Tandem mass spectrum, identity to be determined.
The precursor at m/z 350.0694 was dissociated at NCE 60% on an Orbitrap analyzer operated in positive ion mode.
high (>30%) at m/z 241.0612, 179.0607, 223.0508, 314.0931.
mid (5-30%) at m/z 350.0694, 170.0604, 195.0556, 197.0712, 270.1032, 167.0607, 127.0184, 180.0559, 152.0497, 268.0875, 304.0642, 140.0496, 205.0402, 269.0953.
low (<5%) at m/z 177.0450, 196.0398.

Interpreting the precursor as [M+H]+ gives M = 350.0694 - 1.0073, i.e. 349.0621 Da.
There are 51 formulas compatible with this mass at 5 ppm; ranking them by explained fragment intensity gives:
C10H14ClFN7O2P +0.6 ppm, 100%
C19H12ClN3O2 +0.9 ppm, 100%
C9H10ClF2N9O2 +2.1 ppm, 100%
Candidate C19H12ClN3O2 preferred (+0.9 ppm, RDBE 15); candidates such as C9H10ClF2N9O2 achieve the same coverage only with more heteroatom kinds.
Fragments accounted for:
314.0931 C19H12N3O2+, loss of hydrogen chloride (ClH)
223.0508 C13H7N2O2+, loss of C6H6ClN
197.0712 C12H9N2O+, loss of C7H4ClNO
195.0556 C12H7N2O+, loss of C7H6ClNO
179.0607 C12H7N2+, loss of C7H6ClNO2
Give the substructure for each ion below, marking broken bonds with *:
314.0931 *c1cccc(Nc2nc3cc(C(=O)O)ccc3c3cnccc23)c1
223.0508 *c1nc2cc(C(=O)O)ccc2c2cnccc12
179.0607 *c1ccc2c(c1)nc(*)c1ccncc12
Here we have Silmitasertib, C19H12ClN3O2, whose SMILES is O=C(O)c1ccc2c(c1)nc(Nc1cccc(Cl)c1)c1ccncc12.
